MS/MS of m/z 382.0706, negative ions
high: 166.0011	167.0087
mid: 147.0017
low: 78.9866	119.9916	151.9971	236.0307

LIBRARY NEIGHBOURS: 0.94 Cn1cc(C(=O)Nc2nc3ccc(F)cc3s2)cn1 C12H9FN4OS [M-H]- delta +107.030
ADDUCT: [M-H]-
CANDIDATE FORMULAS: C16H18FN3O3S2 (+1.3 ppm), C10H15ClFN7O6 (+5.8 ppm), C8H17ClF3N7O3S (+6.4 ppm); 161 CHNOPSFCl formulas within 10 ppm
FORMULA: C16H18FN3O3S2
FRAGMENTS: 167.0087 C7H4FN2S-, 151.9971 C7H3FNS-, 147.0017 C7H3N2S-
GROUPS: amide; sulfone; tertiary amine; benzene ring; thiazole; aryl fluoride
SMILES: C1(N(CC(=O)Nc2nc3ccc(F)cc3s2)C2CCS(=O)(=O)C2)CC1
NAME: 2-[cyclopropyl(1,1-dioxo-1lambda6-thiolan-3-yl)amino]-N-(6-fluoro-1,3-benzothiazol-2-yl)acetamide
INSTRUMENT: Bruker timsTOF Pro 2
COLLISION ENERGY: 60 eV
CCS: 189.2
